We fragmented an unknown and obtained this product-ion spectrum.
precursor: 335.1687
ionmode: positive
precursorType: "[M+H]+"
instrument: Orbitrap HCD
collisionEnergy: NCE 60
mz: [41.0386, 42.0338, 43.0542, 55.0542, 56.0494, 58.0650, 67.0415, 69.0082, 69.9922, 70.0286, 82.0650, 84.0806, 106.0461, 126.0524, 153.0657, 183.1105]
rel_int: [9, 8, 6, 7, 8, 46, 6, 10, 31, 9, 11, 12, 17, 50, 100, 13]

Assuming [M+H]+, what neutral mass results? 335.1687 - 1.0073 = 334.1614 Da.
19 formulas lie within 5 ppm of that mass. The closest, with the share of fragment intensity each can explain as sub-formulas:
C12H18N10O2 0.0 ppm, 91%
C14H21F3N4O2 -0.7 ppm, 100%
C10H23N8O3P -4.9 ppm, 91%
m/z 106.0461: C4H6F2N+ (C14H21F3N4O2); unassigned (C12H18N10O2).
Consensus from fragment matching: C14H21F3N4O2 (-0.7 ppm error, RDBE 5).
Can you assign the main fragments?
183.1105 C7H14F3N2+, loss of C7H8N2O2
153.0657 C7H9N2O2+, loss of C7H13F3N2
126.0524 C4H7F3N+, loss of C10H15N3O2
106.0461 C4H6F2N+, loss of C10H16FN3O2
84.0806 C5H10N+, loss of C9H12F3N3O2
82.0650 C5H8N+, loss of C9H14F3N3O2
58.0650 C3H8N+, loss of C11H14F3N3O2
These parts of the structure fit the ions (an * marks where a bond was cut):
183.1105 *N1CCN(CC(F)(F)F)C(C)C1
153.0657 *C(=O)Nc1cc(C(C)C)on1
Hence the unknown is CC(C)c1cc(NC(=O)N2CCN(CC(F)(F)F)C(C)C2)no1, corresponding to C14H21F3N4O2.
